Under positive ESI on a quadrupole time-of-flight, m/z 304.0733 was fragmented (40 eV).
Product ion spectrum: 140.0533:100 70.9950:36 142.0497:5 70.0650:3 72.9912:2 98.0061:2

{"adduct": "[M+H]+", "neutral_mass": "303.0653", "precursor_ion": "C12H13F3N3OS+", "fragments": "140.0533 C7H10NS+", "formula": "C12H12F3N3OS", "rdbe": "7", "groups": "thiazole, trifluoromethyl", "smiles": "CC(C)c1nc(Cn2nc(C(F)(F)F)ccc2=O)cs1"}
